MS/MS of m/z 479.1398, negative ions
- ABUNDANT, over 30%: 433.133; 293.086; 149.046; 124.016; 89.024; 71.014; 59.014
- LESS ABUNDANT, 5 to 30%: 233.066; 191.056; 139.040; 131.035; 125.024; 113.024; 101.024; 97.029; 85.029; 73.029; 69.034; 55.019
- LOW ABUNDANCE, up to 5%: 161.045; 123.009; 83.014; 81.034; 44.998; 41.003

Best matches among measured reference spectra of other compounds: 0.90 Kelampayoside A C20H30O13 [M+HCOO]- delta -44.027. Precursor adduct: [M+HCOO]-. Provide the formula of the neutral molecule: C18H26O12. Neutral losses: CH2O2 (formic acid from the adduct) to 433.133. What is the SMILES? COc1cc(OC2OC(COC3OCC(O)C(O)C3O)C(O)C(O)C2O)ccc1O. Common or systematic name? 2-(4-Hydroxy-3-methoxyphenoxy)-6-[(3,4,5-trihydroxyoxan-2-yl)oxymethyl]oxane-3,4,5-triol. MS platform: Orbitrap ID-X, MSn scans merged into one pseudo-MS2. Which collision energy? merged NCE 15/20/40/60.
